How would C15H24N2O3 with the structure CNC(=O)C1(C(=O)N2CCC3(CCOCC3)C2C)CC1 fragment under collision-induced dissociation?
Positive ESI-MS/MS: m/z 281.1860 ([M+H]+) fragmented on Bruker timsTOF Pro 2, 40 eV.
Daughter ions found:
Large, > 30 %: 97.029 [C5H5O2+], 126.056 [C6H8NO2+]. Medium, 5–30 %: 67.054 [C5H7+], 69.034 [C4H5O+], 77.039 [C6H5+], 79.055 [C6H7+], 93.070 [C7H9+], 95.086 [C7H11+], 109.102 [C8H13+], 112.076 [C6H10NO+], 154.123 [C9H16NO+], 156.139 [C9H18NO+], 182.118 [C10H16NO2+]. Small, ≤ 5 %: 91.054 [C7H7+], 105.070 [C8H9+], 107.087 [C8H11+], 119.086 [C9H11+], 136.114 [C9H14N+], 140.106 [C8H14NO+], 152.107 [C9H14NO+].
Collision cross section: 166.4
